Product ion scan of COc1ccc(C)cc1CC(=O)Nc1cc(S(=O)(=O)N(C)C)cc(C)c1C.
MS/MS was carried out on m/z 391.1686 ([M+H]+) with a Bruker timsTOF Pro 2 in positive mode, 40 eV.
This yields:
strong (>30%): 105.0702 [C8H9+] 135.0810 [C9H11O+] 239.1312
medium (5-30%): 107.0858 [C8H11+] 120.0812 [C8H10N+] 134.0970 [C9H12N+] 222.1241 223.1355 224.1093 235.1000 250.1233 [C17H16NO+] 254.1546 [C17H20NO+]
CCS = 200.1
